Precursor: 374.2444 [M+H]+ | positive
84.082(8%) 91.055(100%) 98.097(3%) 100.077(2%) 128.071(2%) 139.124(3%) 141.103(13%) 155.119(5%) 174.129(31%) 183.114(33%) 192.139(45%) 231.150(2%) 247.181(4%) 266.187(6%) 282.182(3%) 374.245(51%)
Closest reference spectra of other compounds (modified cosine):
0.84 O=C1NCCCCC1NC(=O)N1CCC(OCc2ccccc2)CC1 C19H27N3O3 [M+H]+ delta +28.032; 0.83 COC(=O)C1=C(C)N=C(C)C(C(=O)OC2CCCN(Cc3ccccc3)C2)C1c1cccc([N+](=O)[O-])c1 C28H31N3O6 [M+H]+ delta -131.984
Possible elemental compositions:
C21H31N3O3 (+1.6 ppm), C16H32ClN7O (+3.9 ppm), C14H28FN9O2 (+5.7 ppm), C16H29F2N7O (-8.1 ppm); 29 CHNOPSFCl formulas within 10 ppm
Chemical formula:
C21H31N3O3
Note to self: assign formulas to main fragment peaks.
192.139 C12H18NO+; 183.114 C9H15N2O2+; 91.055 C7H7+
SMILES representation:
CC(=O)N1CCC(CNC(=O)N2CCC(OCc3ccccc3)CC2)CC1
Which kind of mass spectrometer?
Bruker timsTOF Pro 2
Collision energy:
20/40/60 eV combined
CCS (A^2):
192.4
